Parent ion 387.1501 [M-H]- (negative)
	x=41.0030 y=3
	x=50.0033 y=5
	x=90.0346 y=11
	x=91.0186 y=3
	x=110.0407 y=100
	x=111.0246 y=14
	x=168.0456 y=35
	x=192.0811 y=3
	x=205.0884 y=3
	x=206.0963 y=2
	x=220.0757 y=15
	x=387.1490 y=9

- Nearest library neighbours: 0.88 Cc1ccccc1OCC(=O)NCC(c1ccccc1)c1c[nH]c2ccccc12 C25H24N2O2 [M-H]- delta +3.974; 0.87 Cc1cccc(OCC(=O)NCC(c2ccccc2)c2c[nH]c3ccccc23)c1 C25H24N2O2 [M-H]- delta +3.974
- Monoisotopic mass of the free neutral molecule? 388.1587
- Possible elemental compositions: C18H26ClFN2O4 (+2.2 ppm), C16H31ClF2N2S2 (-3.0 ppm), C24H21FN2O2 (-3.4 ppm), C18H26ClF5O (-4.8 ppm); 57 CHNOPSFCl formulas within 5 ppm
- Molecular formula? C24H21FN2O2
- Assigned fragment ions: 205.0884 C15H11N-; 111.0246 C6H4FO-; 50.0033 C3N-
- Please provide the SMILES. c1cccc(C(CNC(=O)COc2ccc(F)cc2)c2c[nH]c3ccccc23)c1
- Which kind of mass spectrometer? Orbitrap ID-X, MSn scans merged into one pseudo-MS2
- Collision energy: merged NCE 20/30/40/60
